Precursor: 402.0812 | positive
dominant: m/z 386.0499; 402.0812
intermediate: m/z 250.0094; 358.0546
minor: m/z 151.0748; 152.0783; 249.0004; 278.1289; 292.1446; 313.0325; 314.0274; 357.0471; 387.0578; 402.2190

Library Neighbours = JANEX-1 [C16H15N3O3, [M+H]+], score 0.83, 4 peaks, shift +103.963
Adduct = [M+H]+
Neutral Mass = 401.0739
Formula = C19H20BrN3O2
Fragments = 387.0578 C18H18BrN3O2+; 386.0499 C18H17BrN3O2+; 358.0546 C17H17BrN3O+; 250.0094 C11H11BrN2+
Smiles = COc1ccc(Nc2cc(C)nc3c(C)cc(Br)c(N)c23)cc1OC
Instrument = Orbitrap ID-X
Collision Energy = stepped or merged NCE 20/45/60
